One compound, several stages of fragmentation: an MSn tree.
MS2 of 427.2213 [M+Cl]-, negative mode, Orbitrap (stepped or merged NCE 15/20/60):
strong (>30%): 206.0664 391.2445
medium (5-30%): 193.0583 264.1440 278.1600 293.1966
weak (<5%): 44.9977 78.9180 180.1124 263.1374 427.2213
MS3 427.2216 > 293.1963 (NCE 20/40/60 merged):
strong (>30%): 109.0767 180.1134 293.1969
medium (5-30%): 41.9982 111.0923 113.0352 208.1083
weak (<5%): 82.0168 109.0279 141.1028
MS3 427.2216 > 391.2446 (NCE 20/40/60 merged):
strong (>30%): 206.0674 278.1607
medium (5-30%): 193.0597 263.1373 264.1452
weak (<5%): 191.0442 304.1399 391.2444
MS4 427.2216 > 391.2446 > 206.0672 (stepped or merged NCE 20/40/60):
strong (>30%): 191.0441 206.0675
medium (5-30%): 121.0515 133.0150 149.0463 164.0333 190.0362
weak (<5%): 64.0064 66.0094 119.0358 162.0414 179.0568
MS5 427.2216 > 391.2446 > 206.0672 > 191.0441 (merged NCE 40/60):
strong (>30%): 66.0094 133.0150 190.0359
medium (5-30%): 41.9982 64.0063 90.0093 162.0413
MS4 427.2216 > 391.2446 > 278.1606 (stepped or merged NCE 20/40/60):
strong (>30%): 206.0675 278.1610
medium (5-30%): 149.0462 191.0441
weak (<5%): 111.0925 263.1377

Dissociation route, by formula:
C19H32ClN6O3- -(ClH)-> C19H31N6O3- -(C11H23NO)-> C8H8N5O2- -(CH3)-> C7H5N5O2-
C19H32ClN6O3- -(ClH)-> C19H31N6O3- -(C6H11NO)-> C13H20N5O2-
Question: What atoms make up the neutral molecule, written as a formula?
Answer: C19H32N6O3
Question: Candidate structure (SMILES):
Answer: CC(C)CCNC(=O)Cn1c(NCCC(C)C)nc2c1c(=O)n(C)c(=O)n2C
